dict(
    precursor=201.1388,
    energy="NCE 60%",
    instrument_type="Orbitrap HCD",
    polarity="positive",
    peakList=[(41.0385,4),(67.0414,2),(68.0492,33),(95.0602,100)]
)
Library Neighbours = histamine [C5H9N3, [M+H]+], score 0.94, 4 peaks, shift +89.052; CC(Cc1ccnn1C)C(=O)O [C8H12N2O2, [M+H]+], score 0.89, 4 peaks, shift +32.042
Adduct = [M+H]+
Formula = C13H16N2
Smiles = Cc1cccc(C(C)c2cnc[nH]2)c1C
Name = 4-[(1S)-1-(2,3-dimethylphenyl)ethyl]-1H-imidazole
